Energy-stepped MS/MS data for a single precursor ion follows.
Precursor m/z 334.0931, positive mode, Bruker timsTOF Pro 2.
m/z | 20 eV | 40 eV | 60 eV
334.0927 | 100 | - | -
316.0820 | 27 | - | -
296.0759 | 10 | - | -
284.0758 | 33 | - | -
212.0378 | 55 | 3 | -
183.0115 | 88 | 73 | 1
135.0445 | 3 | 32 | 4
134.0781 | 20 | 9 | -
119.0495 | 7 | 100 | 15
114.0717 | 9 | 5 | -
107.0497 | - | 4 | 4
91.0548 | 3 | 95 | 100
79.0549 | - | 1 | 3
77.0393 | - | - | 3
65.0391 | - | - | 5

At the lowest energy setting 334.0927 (C14H18F2NO4S+) is the base peak; at the highest, 91.0548 (C7H7+) is.
Q: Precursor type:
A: [M+H]+
Q: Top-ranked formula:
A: C14H17F2NO4S
Q: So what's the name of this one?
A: [1-(2,3-dihydro-1-benzofuran-7-sulfonyl)-4,4-difluoropiperidin-3-yl]methanol
Q: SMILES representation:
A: O=S(=O)(c1cccc2c1OCC2)N1CCC(F)(F)C(CO)C1
